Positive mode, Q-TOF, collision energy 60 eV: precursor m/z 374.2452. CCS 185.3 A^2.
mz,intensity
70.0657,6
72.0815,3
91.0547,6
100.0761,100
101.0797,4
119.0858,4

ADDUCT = [M+H]+
FORMULA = C21H31N3O3
SMILES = CC(C)(CC(=O)N1CCN(C(=O)CN2CCOCC2)CC1)c1ccccc1
NAME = 3-methyl-1-{4-[2-(morpholin-4-yl)acetyl]piperazin-1-yl}-3-phenylbutan-1-one
